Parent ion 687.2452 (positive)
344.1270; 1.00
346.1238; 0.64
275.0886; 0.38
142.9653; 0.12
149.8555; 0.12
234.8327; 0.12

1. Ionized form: [2M+H]+
2. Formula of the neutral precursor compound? C17H18ClN5O
3. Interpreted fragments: 344.1270 C17H19ClN5O+
4. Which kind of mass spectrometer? Bruker timsTOF Pro 2
5. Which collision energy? 40 eV
6. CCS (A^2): 236.2
